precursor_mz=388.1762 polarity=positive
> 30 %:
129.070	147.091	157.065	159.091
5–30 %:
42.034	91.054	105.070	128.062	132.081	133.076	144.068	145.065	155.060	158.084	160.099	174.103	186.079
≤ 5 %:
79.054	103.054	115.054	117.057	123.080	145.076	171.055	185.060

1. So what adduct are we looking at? [M+H]+
2. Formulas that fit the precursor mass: C15H31Cl2N3O4 (-0.6 ppm), C22H21N5O2 (-1.6 ppm), C16H26ClF4N3O (-2.9 ppm), C17H24F3N5S (-3.9 ppm), C15H26N5O5P (+4.6 ppm); 42 CHNOPSFCl formulas within 5 ppm
3. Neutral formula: C22H21N5O2
4. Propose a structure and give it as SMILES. Cc1ccc(-n2nnnc2CNC(=O)COc2ccc3ccccc3c2)cc1C
5. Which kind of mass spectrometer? Orbitrap ID-X
6. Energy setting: NCE 60%
